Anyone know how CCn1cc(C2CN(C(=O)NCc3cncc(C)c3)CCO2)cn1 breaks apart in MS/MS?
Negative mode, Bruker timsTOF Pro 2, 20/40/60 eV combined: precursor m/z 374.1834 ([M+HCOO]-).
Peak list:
strong (>30%): 328.178 [C17H22N5O2-]
medium (5-30%): 122.073 [C6H8N3-] 123.055 [C6H7N2O-] 150.102 [C8H12N3-] 180.114 [C9H14N3O-]
weak (<5%): 95.025 [C4H3N2O-] 96.046 [C5H6NO-] 147.057 [C8H7N2O-] 290.125
CCS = 191.1
